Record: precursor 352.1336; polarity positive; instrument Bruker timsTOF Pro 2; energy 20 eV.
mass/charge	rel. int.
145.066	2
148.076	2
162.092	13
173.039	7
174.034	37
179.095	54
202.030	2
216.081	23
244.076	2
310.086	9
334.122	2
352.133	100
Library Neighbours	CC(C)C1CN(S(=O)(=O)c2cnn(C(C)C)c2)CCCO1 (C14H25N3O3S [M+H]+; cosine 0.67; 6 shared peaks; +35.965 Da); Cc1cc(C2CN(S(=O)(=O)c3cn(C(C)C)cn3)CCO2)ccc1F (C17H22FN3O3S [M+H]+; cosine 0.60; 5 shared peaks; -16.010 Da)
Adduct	[M+H]+
Candidate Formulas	C19H20F3NS (-1.5 ppm), C16H21N3O4S (+3.0 ppm), C19H18ClN5 (+3.6 ppm); 75 CHNOPSFCl formulas within 10 ppm
Formula	C16H21N3O4S
Smiles	CC(C)n1cc(S(=O)(=O)N2CCOC(c3cccc(O)c3)C2)cn1
Name	3-(4-{[1-(propan-2-yl)-1H-pyrazol-4-yl]sulfonyl}morpholin-2-yl)phenol
